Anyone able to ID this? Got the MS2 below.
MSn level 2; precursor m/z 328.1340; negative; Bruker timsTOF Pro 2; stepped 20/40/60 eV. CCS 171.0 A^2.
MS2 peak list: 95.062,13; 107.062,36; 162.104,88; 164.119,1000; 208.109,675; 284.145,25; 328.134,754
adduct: [M-H]-
neutral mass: 329.1409
precursor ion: C14H22N3O4S-
formula: C14H23N3O4S
rdbe: 5
groups: carboxylic acid; sulfonamide; piperidine; imidazole
name: 4-methyl-2-[1-(2-methylpropanesulfonyl)piperidin-3-yl]-1H-imidazole-5-carboxylic acid
smiles: Cc1nc(C2CCCN(S(=O)(=O)CC(C)C)C2)[nH]c1C(=O)O
